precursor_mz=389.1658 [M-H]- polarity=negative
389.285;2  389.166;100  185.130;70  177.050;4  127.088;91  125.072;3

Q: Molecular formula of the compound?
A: C19H26N4O3S
Q: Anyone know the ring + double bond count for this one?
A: 9
Q: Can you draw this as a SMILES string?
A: CCc1ccc2nc(NC(=O)N3CCC(C(=O)NCCCO)CC3)sc2c1
Q: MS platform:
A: Bruker timsTOF Pro 2
Q: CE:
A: 20/40/60 eV combined
Q: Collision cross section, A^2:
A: 196.0
